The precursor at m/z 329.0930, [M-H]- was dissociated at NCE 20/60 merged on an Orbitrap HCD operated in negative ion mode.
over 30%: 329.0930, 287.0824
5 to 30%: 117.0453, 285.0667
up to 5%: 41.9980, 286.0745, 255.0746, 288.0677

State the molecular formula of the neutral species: C20H14N2O3
Which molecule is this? N-[2-(2-naphthyl)-1,3-dioxo-2,3-dihydro-1H-isoindol-5-yl]acetamide
Which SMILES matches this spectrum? CC(=O)Nc1ccc2c(c1)C(=O)N(c1ccc3ccccc3c1)C2=O
